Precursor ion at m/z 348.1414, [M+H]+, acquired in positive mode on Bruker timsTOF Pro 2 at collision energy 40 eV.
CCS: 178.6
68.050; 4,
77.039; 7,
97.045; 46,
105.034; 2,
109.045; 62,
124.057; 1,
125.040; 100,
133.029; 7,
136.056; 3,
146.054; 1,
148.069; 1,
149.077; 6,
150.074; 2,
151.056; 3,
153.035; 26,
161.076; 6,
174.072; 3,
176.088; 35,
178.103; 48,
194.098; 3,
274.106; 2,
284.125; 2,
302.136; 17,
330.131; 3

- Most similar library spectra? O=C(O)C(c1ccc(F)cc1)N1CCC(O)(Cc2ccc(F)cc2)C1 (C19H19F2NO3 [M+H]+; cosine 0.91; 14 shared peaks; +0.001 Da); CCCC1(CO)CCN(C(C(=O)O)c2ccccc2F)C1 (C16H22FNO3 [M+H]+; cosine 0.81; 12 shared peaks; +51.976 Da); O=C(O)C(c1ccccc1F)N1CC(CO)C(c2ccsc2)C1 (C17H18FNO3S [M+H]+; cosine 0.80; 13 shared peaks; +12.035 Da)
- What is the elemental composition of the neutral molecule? C19H19F2NO3
- Which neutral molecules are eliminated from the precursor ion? CH2O2 (formic acid (or H2O + CO)) to 302.136
- Write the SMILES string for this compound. OC(=O)C(c1ccccc1F)N1CCC(O)(Cc2ccc(F)cc2)C1
- Substance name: 2-(2-fluorophenyl)-2-{3-[(4-fluorophenyl)methyl]-3-hydroxypyrrolidin-1-yl}acetic acid
